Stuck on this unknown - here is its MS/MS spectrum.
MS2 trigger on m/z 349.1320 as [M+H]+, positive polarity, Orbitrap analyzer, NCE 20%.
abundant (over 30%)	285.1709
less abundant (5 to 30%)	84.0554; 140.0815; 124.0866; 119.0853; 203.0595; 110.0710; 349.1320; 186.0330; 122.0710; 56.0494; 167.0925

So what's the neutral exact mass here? 348.1256. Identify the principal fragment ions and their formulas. 203.0595 C6H11N4O2S+, 186.0330 C6H8N3O2S+, 119.0853 C9H11+, 84.0554 C3H6N3+, 56.0494 C3H6N+. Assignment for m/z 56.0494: C3H6N+. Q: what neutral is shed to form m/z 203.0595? C10H10O. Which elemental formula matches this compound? C16H20N4O3S. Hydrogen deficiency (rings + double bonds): 9. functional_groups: amide; benzene ring. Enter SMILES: CCC(C(=O)N1CC(S(=O)(=O)c2nncn2C)C1)c1ccccc1.
